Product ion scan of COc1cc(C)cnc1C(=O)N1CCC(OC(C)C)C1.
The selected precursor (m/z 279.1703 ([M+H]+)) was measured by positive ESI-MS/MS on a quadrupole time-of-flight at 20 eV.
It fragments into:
#MZ;Abund
279.171;100
237.124;24
168.066;2
150.056;80
122.060;13
92.050;7
